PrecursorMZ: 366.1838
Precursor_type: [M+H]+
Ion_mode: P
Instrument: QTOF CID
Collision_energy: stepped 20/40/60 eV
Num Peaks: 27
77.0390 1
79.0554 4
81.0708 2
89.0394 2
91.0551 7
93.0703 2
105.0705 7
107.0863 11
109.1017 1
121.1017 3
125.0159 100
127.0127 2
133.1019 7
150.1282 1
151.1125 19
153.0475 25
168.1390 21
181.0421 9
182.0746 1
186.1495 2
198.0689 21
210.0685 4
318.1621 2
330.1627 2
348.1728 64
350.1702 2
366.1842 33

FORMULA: C20H28ClNO3
SMILES: C1CC2(CCO1)CCC(CNC(=O)C(C)Cc1ccccc1Cl)C2O
NAME: 3-(2-chlorophenyl)-N-({1-hydroxy-8-oxaspiro[4.5]decan-2-yl}methyl)-2-methylpropanamide
